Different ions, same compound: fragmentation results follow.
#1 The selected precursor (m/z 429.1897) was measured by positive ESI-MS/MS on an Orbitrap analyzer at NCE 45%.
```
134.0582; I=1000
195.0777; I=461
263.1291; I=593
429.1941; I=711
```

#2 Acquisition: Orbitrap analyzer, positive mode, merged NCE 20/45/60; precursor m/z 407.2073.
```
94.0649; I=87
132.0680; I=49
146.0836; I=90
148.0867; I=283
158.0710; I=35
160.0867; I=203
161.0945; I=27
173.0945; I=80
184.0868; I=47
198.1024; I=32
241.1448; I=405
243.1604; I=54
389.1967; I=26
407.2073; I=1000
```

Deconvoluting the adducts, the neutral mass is 406.2005 from 429.1897 as [M+Na]+, 406.2000 from 407.2073 as [M+H]+.
FORMULA	C23H26N4O3
FRAGMENTS	from the [M+H]+ precursor, 241.1448 C14H17N4+; 173.0945 C10H11N3+; 160.0867 C9H10N3+; 148.0867 C8H10N3+; 94.0649 C6H8N+
SMILES	C1C2CN(C(=O)COc3ccccc3OC)CC2CN1c1nc2ccccc2n1C
NAME	2-(2-methoxyphenoxy)-1-[5-(1-methyl-1H-1,3-benzodiazol-2-yl)-octahydropyrrolo[3,4-c]pyrrol-2-yl]ethan-1-one
